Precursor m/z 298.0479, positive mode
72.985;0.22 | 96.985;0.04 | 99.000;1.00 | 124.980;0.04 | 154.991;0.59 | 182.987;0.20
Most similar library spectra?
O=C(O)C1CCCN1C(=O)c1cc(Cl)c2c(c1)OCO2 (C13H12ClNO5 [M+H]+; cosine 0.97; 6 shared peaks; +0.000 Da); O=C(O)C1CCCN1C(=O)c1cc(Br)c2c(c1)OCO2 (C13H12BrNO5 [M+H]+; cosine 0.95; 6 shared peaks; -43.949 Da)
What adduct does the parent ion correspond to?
[M+H]+
What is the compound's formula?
C13H12ClNO5
What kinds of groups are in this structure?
carboxylic acid; amide; benzene ring; pyrrolidine; aryl chloride
Identify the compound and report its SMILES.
O=C(O)C1CCN(C(=O)c2cc(Cl)c3c(c2)OCO3)C1
MS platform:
Bruker timsTOF Pro 2
Collision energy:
60 eV
Collision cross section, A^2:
164.3
